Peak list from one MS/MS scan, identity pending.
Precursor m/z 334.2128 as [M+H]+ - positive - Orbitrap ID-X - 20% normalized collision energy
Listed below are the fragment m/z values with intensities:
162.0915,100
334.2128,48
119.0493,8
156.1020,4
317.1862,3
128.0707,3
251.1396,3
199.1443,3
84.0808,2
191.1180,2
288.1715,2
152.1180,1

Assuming [M+H]+, subtracting the adduct gives 334.2128 - 1.0073 = 333.2055 Da for the neutral.
Candidates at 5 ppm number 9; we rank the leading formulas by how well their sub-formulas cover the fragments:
C18H27N3O3 +0.8 ppm, 100%
C15H28FN3O4 -2.6 ppm, 11%
C12H28N7O2P +3.9 ppm, 11%
C11H27N9OS -1.2 ppm, 8%
Final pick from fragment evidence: C18H27N3O3, at +0.8 ppm, RDBE 7.
Key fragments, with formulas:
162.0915 C10H12NO+, loss of C8H16N2O2
156.1020 C8H14NO2+, loss of C10H14N2O
119.0493 C8H7O+, loss of C10H21N3O2
Identified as CCOC(=O)N1CCC(NCCNC(=O)c2ccccc2C)CC1 (molecular formula C18H27N3O3).
